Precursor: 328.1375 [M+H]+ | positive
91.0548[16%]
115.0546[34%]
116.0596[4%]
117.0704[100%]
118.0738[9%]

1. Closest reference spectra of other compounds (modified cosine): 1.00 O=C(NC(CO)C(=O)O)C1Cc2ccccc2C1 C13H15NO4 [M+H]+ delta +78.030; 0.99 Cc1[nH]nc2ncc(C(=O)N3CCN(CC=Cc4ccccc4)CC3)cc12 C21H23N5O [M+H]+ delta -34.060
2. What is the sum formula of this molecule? C19H21NO2S
3. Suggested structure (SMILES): CC(C(=O)N(C)c1ccccc1)S(=O)CC=Cc1ccccc1
4. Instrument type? Bruker timsTOF Pro 2
5. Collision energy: stepped 20/40/60 eV
6. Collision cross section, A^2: 173.3
